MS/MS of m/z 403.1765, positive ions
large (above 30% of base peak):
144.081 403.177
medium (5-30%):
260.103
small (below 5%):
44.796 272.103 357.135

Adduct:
[M+H]+
Candidate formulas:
C23H22N4O3 (+0.1 ppm), C17H27ClF4N2O2 (-1.2 ppm), C16H28ClN6O2P (-1.9 ppm), C20H23FN4O4 (-2.8 ppm); 62 CHNOPSFCl formulas within 5 ppm
Which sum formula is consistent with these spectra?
C23H22N4O3
Please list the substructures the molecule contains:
ester, benzene ring, indole
What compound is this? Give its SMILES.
CCOC(=O)c1nn(-c2ccccc2)c(=O)cc1NCCc1c[nH]c2ccccc12
Instrument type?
Orbitrap ID-X
Energy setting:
NCE 20
